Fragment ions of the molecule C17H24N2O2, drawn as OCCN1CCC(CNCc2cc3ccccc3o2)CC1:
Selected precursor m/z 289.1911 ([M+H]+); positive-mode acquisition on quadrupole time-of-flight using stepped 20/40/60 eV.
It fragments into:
strong (>30%): 142.1231 131.0496
medium (5-30%): 289.1916 103.0546 77.0389
weak (<5%): 98.0967
